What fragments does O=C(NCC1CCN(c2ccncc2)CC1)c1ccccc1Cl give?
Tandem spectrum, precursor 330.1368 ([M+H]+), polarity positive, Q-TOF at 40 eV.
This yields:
m/z            intensidade    atribuição
============================================
138.9949       100            C7H4ClO+
330.1371       68             C18H21ClN3O+
175.1233       18             C11H15N2+
108.0685       13             C6H8N2+
107.0608       8              C6H7N2+
161.1080       4              C10H13N2+
120.0686       4              C7H8N2+
111.0000       4              C6H4Cl+
121.0761       3              C7H9N2+
95.0605        3              C5H7N2+
133.0764       3              C8H9N2+
79.0422        3              C5H5N+
